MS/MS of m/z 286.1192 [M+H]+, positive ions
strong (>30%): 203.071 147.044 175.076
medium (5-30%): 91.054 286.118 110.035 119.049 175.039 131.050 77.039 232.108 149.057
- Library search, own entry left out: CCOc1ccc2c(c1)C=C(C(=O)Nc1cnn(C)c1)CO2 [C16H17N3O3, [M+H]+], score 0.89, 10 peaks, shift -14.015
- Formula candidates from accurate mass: C12H16FN3O4 (-2.0 ppm), C15H15N3O3 (+2.0 ppm), C10H24ClN3S2 (+6.7 ppm), C10H21F2N3S2 (-9.0 ppm), C12H19N3O3S (-9.8 ppm); 29 CHNOPSFCl formulas within 10 ppm
- Write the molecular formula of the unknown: C15H15N3O3
- Interpreted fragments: 203.071 C12H11O3+, 175.076 C11H11O2+, 147.044 C9H7O2+, 110.035 C4H4N3O+, 91.054 C7H7+
- In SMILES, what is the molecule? CCOc1ccc2c(c1)C=C(C(=O)Nc1cn[nH]c1)CO2
- Which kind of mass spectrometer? Bruker timsTOF Pro 2
- Which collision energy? 20/40/60 eV combined
- CCS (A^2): 184.3
